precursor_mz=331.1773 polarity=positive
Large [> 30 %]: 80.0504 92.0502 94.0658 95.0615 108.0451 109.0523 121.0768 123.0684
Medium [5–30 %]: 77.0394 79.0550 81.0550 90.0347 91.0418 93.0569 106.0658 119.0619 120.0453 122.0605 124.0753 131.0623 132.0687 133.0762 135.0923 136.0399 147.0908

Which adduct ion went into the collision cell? [M+H]+. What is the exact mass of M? 330.1692. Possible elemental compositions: C14H23FN4O4 (-0.9 ppm), C17H22N4O3 (+2.5 ppm), C11H23N8O2P (+5.6 ppm), C12H28F2N4S2 (-7.0 ppm), C10H27N4O6P (+9.7 ppm); 39 CHNOPSFCl formulas within 10 ppm. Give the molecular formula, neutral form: C17H22N4O3. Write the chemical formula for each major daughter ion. 95.0615 C5H7N2+, 92.0502 C6H6N+, 80.0504 C5H6N+. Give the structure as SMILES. N1(C(=O)c2cc(C)nc(OC)c2)CC(CO)C(c2cnn(C)c2)C1. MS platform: Bruker timsTOF Pro 2. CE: 60 eV. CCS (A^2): 183.4.
